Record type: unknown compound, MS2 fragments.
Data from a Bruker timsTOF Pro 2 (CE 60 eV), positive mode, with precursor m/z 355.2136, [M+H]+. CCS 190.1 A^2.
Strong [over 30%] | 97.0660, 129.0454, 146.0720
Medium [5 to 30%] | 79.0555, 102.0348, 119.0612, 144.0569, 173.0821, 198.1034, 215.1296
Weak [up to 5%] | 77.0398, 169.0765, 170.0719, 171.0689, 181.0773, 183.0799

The [M+H]+ assignment implies a neutral mass of 355.2136 - 1.0073 = 354.2063 Da.
10 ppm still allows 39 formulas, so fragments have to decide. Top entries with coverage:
C20H26N4O2 +2.1 ppm, 100%
C13H23FN10O +6.5 ppm, 89%
C16H22N10 +9.7 ppm, 88%
Top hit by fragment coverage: C20H26N4O2 [+2.1 ppm, RDBE 10]
Fragment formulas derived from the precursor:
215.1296 C12H15N4+, loss of C8H12O2
198.1034 C12H12N3+, loss of C8H15NO2
173.0821 C9H9N4+, loss of C11H18O2
146.0720 C8H8N3+, loss of C12H19NO2
144.0569 C8H6N3+, loss of C12H21NO2
129.0454 C8H5N2+, loss of C12H22N2O2
97.0660 C6H9O+, loss of C14H18N4O
Annotated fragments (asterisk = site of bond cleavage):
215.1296 *Nc1nc2ccccc2nc1N1CCCC1
198.1034 *c1nc2ccccc2nc1N1CCCC1
146.0720 *Nc1nc2ccccc2nc1*
144.0569 *Nc1nc2ccccc2nc1*
Match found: C20H26N4O2 / O=C(CCC1CCCOC1)Nc1nc2ccccc2nc1N1CCCC1
